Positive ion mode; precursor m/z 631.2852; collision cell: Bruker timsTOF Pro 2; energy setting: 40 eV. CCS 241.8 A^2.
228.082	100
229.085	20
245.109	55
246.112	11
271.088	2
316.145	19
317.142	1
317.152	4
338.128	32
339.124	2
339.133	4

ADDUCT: [2M+H]+
FORMULA: C17H18FN3O2
SMILES: CCNC(=O)NCc1cccc(NC(=O)c2cccc(F)c2)c1
